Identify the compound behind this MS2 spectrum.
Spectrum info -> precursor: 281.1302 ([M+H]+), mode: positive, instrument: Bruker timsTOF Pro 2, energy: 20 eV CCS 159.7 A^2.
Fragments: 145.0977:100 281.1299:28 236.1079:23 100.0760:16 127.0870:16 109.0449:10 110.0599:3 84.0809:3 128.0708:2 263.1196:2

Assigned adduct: [M+H]+. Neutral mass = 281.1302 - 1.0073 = 280.1229 Da.
Candidates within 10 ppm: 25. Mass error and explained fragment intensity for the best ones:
C14H17FN2O3 +2.2 ppm, 100%
C8H18FN6O2P +5.8 ppm, 100%
C17H16N2O2 +6.2 ppm, 94%
C7H14F2N8O2 +7.7 ppm, 100%
C9H20N4O4S +8.6 ppm, 94%
NOTE: C14H17FN2O3 and C7H14F2N8O2 tie on coverage -> reporting C14H17FN2O3 (+2.2 ppm, RDBE 7)
So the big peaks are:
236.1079 C13H15FNO2+, loss of formamide (or NH3 + CO) (CH3NO)
145.0977 C6H13N2O2+, loss of C8H5FO
127.0870 C6H11N2O+, loss of C8H7FO2
109.0449 C7H6F+, loss of C7H12N2O3; fluorobenzyl
100.0760 C5H10NO+, loss of C9H8FNO2
Substructures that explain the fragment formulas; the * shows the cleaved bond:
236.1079 *C1(O)CCCN(C(=O)Cc2cccc(F)c2)C1
145.0977 *N1CCCC(O)(C(N)=O)C1
127.0870 *N1CCCC(*)(C(N)=O)C1
109.0449 *Cc1cccc(F)c1
Identified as 1-[2-(3-fluorophenyl)acetyl]-3-hydroxypiperidine-3-carboxamide (C14H17FN2O3); SMILES: Fc1cccc(CC(=O)N2CCCC(O)(C(N)=O)C2)c1
